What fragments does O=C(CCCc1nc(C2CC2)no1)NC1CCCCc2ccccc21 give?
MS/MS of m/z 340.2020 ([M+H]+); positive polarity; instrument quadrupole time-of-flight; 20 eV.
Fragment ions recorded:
major (above 30% of base peak) | 145.102 [C11H13+]
moderate (5-30%) | 196.109 [C9H14N3O2+] 179.082 [C9H11N2O2+]
minor (below 5%) | 340.201 [C20H26N3O2+]
Ion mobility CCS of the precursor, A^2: 186.2
